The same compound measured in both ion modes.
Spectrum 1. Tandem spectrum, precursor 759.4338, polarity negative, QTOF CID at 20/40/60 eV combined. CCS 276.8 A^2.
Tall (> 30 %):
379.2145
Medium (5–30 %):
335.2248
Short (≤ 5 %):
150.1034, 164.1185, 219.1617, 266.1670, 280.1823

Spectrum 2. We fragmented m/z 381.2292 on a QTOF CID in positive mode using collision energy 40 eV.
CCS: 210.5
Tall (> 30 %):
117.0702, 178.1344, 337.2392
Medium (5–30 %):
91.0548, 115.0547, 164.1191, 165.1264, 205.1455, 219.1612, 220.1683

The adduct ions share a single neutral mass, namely 380.2205 from 759.4338 as [2M-H]-; 380.2219 from 381.2292 as [M+H]+.
Formula	C22H28N4O2
Fragments	from the [M+H]+ precursor, 337.2392 C21H29N4+; 205.1455 C11H17N4+; 178.1344 C10H16N3+; 117.0702 C9H9+; 115.0547 C9H7+
Smiles	CC(C)(C)c1cc(N2CCN(CC=Cc3ccccc3)CC2)nc(C(=O)O)n1
